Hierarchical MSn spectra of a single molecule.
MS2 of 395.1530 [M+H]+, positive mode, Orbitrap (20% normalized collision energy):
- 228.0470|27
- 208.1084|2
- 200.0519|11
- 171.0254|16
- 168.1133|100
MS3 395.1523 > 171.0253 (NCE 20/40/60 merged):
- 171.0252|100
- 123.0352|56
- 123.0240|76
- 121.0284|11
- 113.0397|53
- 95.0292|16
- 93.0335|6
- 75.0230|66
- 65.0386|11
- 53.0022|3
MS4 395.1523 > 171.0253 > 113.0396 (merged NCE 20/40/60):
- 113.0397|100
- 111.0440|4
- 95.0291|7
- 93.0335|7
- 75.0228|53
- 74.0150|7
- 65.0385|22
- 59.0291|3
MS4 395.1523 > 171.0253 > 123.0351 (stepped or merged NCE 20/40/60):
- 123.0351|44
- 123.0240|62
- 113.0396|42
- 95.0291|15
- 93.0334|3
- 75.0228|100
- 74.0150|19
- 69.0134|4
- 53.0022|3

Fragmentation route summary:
C18H21F2N4O4+ -(C10H16N4O2)-> C8H5F2O2+
FORMULA: C18H20F2N4O4
SMILES: Cc1noc(C2CCN(C(=O)CNC(=O)c3ccccc3OC(F)F)CC2)n1
